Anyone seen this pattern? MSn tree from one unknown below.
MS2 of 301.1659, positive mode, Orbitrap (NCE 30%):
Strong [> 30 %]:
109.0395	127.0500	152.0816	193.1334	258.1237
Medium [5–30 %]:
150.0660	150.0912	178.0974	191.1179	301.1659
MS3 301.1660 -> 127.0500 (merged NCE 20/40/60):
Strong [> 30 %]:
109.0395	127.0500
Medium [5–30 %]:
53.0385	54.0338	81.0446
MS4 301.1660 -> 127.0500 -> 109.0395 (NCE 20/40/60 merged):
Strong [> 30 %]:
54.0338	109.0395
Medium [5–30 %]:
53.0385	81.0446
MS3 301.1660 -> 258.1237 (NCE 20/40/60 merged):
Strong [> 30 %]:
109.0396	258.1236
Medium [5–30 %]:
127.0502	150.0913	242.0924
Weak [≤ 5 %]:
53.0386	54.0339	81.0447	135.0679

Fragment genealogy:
C16H21N4O2+ -(C2H5N)-> C14H16N3O2+
Fragmented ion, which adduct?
[M+H]+
Predicted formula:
C16H20N4O2
Resolved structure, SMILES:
COc1cccc(N2CCN(C(=O)c3[nH]ncc3C)CC2)c1
